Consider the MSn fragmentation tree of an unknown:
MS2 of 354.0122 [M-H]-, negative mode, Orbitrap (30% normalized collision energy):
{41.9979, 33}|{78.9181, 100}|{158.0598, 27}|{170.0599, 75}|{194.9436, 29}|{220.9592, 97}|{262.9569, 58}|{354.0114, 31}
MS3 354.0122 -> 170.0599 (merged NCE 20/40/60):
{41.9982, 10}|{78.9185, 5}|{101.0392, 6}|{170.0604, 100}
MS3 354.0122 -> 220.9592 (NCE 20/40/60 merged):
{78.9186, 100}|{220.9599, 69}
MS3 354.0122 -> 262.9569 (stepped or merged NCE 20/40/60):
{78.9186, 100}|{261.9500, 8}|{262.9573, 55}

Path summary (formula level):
C18H13BrNO2- -(C7H5BrO)-> C11H8NO-
C18H13BrNO2- -(C8H7NO)-> C10H6BrO-
C18H13BrNO2- -(C7H7)-> C11H6BrNO2-
Question: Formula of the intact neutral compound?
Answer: C18H14BrNO2
Question: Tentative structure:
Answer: C1(C(=O)NCc2ccccc2)=Cc2cc(Br)ccc2OC=C1
Question: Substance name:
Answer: N-benzyl-7-bromo-1-benzoxepine-4-carboxamide
